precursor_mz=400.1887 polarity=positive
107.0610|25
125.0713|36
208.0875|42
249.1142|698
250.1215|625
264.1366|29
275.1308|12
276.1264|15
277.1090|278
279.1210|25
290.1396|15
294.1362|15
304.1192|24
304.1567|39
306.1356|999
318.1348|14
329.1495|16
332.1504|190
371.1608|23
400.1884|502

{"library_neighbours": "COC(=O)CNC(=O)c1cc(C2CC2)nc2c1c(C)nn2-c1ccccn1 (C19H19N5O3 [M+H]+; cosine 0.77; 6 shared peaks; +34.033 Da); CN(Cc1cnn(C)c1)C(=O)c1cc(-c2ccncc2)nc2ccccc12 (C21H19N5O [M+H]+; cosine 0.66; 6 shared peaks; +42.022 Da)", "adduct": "[M+H]+", "formula": "C22H21N7O", "smiles": "Cc1nn(-c2ccccn2)c2nc(C3CC3)cc(C(=O)N3CC(n4cccn4)C3)c12", "name": "2-{6-cyclopropyl-3-methyl-4-[3-(1H-pyrazol-1-yl)azetidine-1-carbonyl]-1H-pyrazolo[3,4-b]pyridin-1-yl}pyridine", "instrument": "Bruker timsTOF Pro 2", "collision_energy": "40 eV", "ccs": "198.7"}
